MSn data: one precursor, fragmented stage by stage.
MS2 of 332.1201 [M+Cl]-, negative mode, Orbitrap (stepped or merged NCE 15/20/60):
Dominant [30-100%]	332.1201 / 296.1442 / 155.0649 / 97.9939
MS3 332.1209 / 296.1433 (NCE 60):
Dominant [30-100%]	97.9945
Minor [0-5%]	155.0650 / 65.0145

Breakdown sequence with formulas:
C14H23ClN3O2S-, minus ClH gives C14H22N3O2S-
1. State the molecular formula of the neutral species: C14H23N3O2S
2. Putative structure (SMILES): CC(C)(C)c1cnc(NC(=O)NC2CC(O)C2(C)C)s1
